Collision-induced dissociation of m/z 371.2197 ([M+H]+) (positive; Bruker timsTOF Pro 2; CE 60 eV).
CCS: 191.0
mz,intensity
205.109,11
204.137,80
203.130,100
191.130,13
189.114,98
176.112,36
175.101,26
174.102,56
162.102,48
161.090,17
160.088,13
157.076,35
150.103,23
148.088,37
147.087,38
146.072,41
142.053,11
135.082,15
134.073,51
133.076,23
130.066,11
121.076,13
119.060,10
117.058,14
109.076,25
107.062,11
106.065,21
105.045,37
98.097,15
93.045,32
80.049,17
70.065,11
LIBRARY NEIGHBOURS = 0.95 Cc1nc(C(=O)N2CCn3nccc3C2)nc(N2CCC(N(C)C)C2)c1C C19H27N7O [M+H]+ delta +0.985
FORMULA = C19H26N6O2
SMILES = C(=O)(c1nc(C)c(C)c(N2CCC(N(C)C)C2)n1)N1CCc2nocc2C1
